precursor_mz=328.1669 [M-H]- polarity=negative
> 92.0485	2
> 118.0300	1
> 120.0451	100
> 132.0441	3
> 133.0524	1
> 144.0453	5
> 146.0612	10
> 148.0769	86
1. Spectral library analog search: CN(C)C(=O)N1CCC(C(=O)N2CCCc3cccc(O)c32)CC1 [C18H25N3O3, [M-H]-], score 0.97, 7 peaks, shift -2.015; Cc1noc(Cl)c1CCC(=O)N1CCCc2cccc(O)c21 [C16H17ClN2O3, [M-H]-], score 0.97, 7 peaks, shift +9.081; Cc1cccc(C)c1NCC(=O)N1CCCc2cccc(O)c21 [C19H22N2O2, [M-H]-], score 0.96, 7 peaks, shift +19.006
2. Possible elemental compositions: C18H23N3O3 (+0.7 ppm), C16H28NO4P (-4.3 ppm), C11H28N3O6P (+7.9 ppm), C14H29ClFNO4 (-8.3 ppm); 35 CHNOPSFCl formulas within 10 ppm
3. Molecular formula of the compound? C18H23N3O3
4. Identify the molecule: 1-(8-hydroxy-1,2,3,4-tetrahydroquinolin-1-yl)-4-(3-propyl-1,2,4-oxadiazol-5-yl)butan-1-one
5. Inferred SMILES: CCCc1noc(CCCC(=O)N2CCCc3cccc(O)c32)n1
6. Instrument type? Bruker timsTOF Pro 2
7. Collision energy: 60 eV
8. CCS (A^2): 277.7
